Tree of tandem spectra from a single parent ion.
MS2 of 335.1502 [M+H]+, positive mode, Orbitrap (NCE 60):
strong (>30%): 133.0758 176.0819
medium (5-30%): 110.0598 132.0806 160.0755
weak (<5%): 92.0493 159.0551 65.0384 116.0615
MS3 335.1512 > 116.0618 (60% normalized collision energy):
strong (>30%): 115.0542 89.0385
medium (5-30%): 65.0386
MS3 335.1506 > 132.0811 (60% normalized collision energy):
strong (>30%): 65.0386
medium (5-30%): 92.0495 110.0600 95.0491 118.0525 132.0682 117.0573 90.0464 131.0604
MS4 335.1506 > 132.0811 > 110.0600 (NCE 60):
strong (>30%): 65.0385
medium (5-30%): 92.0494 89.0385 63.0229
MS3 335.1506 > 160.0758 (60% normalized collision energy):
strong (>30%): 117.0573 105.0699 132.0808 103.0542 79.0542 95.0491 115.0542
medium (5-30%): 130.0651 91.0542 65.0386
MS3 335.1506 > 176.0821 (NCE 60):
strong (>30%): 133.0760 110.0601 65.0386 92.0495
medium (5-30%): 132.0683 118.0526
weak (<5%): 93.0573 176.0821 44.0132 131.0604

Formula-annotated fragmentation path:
C19H19N4O2+ -(C10H11N4O2)-> C9H8+
C19H19N4O2+ -(C10H9N3O2)-> C9H10N+
C19H19N4O2+ -(C9H9N3O)-> C10H10NO+
C19H19N4O2+ -(C10H9NO)-> C9H10N3O+
FORMULA	C19H18N4O2
SMILES	Cc1ccc2ncc(C(=O)NC(C)c3ccc4c(c3)CC(=O)N4)n2c1
